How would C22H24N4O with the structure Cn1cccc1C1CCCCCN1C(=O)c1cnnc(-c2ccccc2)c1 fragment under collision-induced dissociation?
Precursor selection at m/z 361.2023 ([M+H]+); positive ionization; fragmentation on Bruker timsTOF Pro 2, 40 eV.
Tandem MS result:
157.0764 100
94.0658 51
127.0546 47
264.1139 32
236.1187 28
162.1282 28
177.1392 22
108.0814 21
CCS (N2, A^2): 184.9
